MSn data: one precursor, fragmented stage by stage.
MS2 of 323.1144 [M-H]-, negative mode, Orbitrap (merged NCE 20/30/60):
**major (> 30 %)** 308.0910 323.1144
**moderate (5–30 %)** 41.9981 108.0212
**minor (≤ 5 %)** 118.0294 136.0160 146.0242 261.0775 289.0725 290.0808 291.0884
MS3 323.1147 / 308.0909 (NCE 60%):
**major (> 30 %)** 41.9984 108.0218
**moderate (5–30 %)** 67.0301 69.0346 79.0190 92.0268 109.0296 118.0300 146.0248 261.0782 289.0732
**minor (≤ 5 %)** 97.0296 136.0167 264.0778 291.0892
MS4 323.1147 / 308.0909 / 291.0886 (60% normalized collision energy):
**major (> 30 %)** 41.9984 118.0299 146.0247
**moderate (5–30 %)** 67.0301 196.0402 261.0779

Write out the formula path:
C17H15N4O3-, minus CH3 gives C16H12N4O3-, minus HO gives C16H11N4O2-
1. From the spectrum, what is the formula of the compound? C17H16N4O3
2. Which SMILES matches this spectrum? COc1ccc(O)c(C(=O)NCc2ccc(-n3ccnc3)nc2)c1
